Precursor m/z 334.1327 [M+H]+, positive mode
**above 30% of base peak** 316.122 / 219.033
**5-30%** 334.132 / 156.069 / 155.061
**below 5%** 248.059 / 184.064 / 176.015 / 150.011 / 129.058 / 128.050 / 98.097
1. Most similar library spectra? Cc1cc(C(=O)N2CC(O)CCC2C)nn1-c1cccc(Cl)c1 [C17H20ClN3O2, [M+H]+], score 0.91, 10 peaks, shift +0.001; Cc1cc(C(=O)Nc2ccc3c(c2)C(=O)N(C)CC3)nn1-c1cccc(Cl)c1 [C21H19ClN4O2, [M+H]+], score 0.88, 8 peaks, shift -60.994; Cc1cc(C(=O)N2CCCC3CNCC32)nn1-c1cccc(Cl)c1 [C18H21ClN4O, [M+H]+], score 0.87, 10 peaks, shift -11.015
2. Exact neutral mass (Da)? 333.1244
3. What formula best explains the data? C17H20ClN3O2
4. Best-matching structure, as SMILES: Cc1cc(C(=O)N2CCCC2(C)CO)nn1-c1ccccc1Cl
5. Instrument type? Bruker timsTOF Pro 2
6. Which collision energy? 20/40/60 eV combined
7. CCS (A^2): 179.4
